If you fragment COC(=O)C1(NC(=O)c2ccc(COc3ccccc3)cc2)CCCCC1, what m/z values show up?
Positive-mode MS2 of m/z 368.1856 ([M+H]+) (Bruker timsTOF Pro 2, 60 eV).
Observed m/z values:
89.0390:211 90.0468:999 118.0417:706 155.0856:23 165.0703:35
CCS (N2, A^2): 196.5
